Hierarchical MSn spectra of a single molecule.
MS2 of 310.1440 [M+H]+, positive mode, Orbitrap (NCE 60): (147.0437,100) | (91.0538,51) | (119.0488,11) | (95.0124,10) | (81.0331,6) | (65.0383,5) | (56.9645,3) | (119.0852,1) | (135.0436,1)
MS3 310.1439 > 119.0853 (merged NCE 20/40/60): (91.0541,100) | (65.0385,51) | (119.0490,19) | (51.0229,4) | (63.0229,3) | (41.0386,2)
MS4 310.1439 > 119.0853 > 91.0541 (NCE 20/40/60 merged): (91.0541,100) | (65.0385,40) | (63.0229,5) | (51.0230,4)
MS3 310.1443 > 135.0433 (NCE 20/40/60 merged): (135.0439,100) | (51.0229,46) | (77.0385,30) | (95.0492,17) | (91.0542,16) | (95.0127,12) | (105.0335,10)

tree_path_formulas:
C19H20NO3+ -(C10H9NO3)-> C9H11+ -(C2H4)-> C7H7+
C19H20NO3+ -(C11H13NO)-> C8H7O2+
1. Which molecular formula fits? C19H19NO3
2. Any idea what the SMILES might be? CCC(C(=O)NCc1ccc(-c2ccoc2)o1)c1ccccc1
